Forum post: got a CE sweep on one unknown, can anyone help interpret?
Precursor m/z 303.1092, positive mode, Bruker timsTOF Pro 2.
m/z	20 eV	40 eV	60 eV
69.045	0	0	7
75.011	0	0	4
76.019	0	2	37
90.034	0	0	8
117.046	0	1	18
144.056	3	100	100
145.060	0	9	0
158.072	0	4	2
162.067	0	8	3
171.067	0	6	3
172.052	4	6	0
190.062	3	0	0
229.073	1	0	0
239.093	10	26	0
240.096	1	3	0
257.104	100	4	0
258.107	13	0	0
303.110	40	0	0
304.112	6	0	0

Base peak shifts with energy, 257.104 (C13H13N4O2+) first, then 144.056 (C8H6N3+) at the top of the ramp.
adduct: [M+H]+
fragments: 257.104 C13H13N4O2+, 239.093 C13H11N4O+, 144.056 C8H6N3+, 117.046 C7H5N2+, 76.019 C5H2N+
formula: C14H14N4O4
name: rac-(2R,3S)-3-[4-(1H-pyrazol-1-yl)pyridine-2-amido]oxolane-2-carboxylic acid
smiles: O=C(NC1CCOC1C(=O)O)c1cc(-n2cccn2)ccn1
